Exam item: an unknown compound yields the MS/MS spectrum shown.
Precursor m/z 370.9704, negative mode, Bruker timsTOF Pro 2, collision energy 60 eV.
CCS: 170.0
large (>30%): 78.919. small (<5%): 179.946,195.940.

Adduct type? [M-H]-. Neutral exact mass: 371.9779. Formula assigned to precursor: C13H12BrN2O4S-. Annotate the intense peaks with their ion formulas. 78.919 Br-. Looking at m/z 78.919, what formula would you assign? Br-. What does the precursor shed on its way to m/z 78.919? C13H12N2O4S. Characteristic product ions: 78.919 = bromide. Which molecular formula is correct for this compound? C13H13BrN2O4S. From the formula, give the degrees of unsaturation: 8. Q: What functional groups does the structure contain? carboxylic acid; nitrile; sulfonamide; benzene ring; piperidine; aryl bromide. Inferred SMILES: C1(C(=O)O)CCCN(S(=O)(=O)c2ccc(C#N)c(Br)c2)C1.
